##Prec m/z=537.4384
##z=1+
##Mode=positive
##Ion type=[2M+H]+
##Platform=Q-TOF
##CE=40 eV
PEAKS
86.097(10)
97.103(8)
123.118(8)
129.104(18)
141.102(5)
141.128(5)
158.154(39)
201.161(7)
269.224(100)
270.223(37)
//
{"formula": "C15H28N2O2", "fragments": "269.224 C15H29N2O2+, 158.154 C9H20NO+, 129.104 C6H13N2O+, 123.118 C9H15+, 86.097 C5H12N+", "smiles": "C(C)(C)(C)C1OCCC1CNC(=O)NCC1CC1C"}
